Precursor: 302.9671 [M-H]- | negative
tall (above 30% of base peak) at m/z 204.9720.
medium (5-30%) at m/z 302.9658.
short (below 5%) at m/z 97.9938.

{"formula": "C10H9ClN2O3S2", "fragments": "97.9938 C3H2N2S-", "groups": "methoxy, sulfonamide, benzene ring, thiazole, aryl chloride", "smiles": "COc1cc(S(=O)(=O)Nc2nccs2)ccc1Cl", "instrument": "Orbitrap ID-X", "collision_energy": "30% (normalized)"}
